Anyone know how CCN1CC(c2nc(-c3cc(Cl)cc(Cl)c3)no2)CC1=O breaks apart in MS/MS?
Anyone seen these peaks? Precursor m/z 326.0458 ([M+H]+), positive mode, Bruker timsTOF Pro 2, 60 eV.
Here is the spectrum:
|mass/charge|Relative intensity|label|
|-----|-----|-----|
|73.0070|3|C6H+|
|83.0368|5|C4H5NO+|
|84.0449|100|C4H6NO+|
|84.0810|6|C5H10N+|
|94.0651|3|C6H8N+|
|95.0492|3|C6H7O+|
|98.0616|4|C5H8NO+|
|108.9839|4|C6H2Cl+|
|112.0397|3||
|112.0764|72|C6H10NO+|
|127.0185|4||
|144.9611|15|C6H3Cl2+|
|152.0146|4||
|171.9725|3||
|172.9677|4||
|186.9839|5|C7H5Cl2N2+|
